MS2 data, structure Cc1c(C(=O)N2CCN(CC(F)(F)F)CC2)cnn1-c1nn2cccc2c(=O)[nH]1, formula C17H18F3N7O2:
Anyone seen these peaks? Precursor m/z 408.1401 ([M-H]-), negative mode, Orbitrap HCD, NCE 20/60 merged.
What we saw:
idx  Mass  abundance  Ion
1  65.9981  5
2  106.0407  3  C5H4N3-
3  149.0465  6
4  199.0255  11
5  213.0650  4
6  240.0519  4  C11H6N5O2-
7  275.1116  5
8  408.1386  100  C17H17F3N7O2-
